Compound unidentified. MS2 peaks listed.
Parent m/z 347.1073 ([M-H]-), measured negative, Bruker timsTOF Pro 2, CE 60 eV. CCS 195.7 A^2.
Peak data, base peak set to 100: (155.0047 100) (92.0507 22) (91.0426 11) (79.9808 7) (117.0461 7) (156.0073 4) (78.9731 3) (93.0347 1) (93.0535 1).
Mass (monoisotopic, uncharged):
348.1144
Can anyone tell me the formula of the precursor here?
C17H19N2O4S-
Can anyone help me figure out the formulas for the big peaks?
155.0047 C6H5NO2S-; 92.0507 C6H6N-; 91.0426 C6H5N-
Identify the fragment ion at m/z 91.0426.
C6H5N-
What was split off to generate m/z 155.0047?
C11H14NO2
Elemental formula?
C17H20N2O4S
Sum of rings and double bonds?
9
Functional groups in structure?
amide; methoxy; sulfonamide; benzene ring
Predicted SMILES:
COCC(C)(NC(=O)c1ccc(S(N)(=O)=O)cc1)c1ccccc1
